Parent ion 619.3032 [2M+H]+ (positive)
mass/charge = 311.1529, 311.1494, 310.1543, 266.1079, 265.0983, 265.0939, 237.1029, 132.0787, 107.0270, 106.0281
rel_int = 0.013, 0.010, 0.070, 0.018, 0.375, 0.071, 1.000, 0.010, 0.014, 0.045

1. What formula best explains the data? C18H19N3O2
2. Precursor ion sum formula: C36H39N6O4+
3. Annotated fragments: 310.1543 C18H20N3O2+, 265.0983 C16H13N2O2+, 237.1029 C15H13N2O+
4. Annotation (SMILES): c1ccc(C(=O)N2Cc3ccccc3CC2C(=O)NCC)cn1
5. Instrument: Bruker timsTOF Pro 2
6. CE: 40 eV
7. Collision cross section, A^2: 247.5
